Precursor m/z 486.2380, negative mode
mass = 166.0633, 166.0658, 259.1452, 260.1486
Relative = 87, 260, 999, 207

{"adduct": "[M+HCOO]-", "neutral_mass": "441.2416", "formula": "C28H31N3O2", "fragments": "259.1452 C15H19N2O2-; 166.0658 C12H8N-", "name": "N-benzyl-1-[3-(9H-carbazol-9-yl)-2-hydroxypropyl]piperidine-4-carboxamide", "smiles": "C(C(O)Cn1c2ccccc2c2ccccc21)N1CCC(C(=O)NCc2ccccc2)CC1", "instrument": "Bruker timsTOF Pro 2", "collision_energy": "40 eV", "ccs": "222.3"}
